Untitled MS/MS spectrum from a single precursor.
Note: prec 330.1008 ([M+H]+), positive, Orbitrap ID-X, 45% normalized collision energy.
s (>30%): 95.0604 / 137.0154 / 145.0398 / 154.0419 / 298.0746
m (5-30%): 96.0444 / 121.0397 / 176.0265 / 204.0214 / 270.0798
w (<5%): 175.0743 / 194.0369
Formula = C17H16ClN3O2
Smiles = COC(CNc1cc(=O)n2ccccc2n1)c1ccccc1Cl
